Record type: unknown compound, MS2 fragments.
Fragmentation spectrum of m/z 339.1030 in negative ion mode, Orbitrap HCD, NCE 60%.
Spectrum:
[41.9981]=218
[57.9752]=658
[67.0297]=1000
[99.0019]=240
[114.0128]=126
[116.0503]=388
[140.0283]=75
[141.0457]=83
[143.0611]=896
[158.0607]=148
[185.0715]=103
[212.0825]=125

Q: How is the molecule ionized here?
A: [M-H]-
Q: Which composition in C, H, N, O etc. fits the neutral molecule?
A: C16H16N6OS
Q: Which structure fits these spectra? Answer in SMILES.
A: Cc1nnc(N2CC(NC(=O)c3cccc(-n4cccn4)c3)C2)s1
